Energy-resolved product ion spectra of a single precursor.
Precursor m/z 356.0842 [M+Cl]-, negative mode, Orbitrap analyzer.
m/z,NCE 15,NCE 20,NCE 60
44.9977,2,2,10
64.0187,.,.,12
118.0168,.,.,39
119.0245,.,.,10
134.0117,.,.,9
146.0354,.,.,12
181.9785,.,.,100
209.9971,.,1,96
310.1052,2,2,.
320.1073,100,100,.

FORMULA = C15H19N3O3S
SMILES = Cc1noc2ncc(S(=O)(=O)NCCC3=CCCCC3)cc12
